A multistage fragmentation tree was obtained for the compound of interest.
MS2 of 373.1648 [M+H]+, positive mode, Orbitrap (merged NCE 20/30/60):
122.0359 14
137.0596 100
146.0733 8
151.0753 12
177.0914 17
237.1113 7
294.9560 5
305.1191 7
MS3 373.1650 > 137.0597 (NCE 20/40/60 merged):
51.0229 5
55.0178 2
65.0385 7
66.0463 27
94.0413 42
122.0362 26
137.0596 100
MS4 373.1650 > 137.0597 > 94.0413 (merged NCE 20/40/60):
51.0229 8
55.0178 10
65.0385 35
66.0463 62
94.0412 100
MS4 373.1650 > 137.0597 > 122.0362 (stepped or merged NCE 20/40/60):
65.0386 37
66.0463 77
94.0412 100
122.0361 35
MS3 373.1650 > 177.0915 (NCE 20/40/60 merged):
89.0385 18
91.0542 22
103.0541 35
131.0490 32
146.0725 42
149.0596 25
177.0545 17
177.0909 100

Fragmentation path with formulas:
C21H25O6+ -(C13H16O4)-> C8H9O2+ -(C2H3O)-> C6H6O+
C21H25O6+ -(C13H16O4)-> C8H9O2+ -(CH3)-> C7H6O2+
C21H25O6+ -(C10H12O4)-> C11H13O2+
FORMULA: C21H24O6
CLASS: Lignans, neolignans and related compounds > Furanoid lignans > Tetrahydrofuran lignans
SMILES: c1cc(O)c(OC)cc1CC1C(=O)OCC1Cc1ccc(OC)c(OC)c1
NAME: Arctigenin
REPORTED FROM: Arctium lappa, Forsythia viridissima, Torreya nucifera and others
